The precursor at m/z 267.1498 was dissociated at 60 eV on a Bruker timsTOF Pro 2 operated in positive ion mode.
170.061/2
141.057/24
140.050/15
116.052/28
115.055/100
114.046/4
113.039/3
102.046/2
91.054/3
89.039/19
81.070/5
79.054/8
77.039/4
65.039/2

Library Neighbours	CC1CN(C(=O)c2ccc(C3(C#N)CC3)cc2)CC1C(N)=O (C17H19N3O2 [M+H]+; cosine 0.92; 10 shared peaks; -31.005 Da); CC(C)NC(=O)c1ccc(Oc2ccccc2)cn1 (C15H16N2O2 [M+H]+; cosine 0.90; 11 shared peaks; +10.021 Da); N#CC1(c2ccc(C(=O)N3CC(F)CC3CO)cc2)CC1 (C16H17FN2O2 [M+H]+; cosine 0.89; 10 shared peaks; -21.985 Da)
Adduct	[M+H]+
Formula	C17H18N2O
Fragments	141.057 C10H7N+, 140.050 C10H6N+, 116.052 C8H6N+, 115.055 C9H7+, 89.039 C7H5+, 81.070 C6H9+, 79.054 C6H7+, 77.039 C6H5+
Rdbe	10
Smiles	CC12CC(CN1C(=O)c1ccc(C3(C#N)CC3)cc1)C2
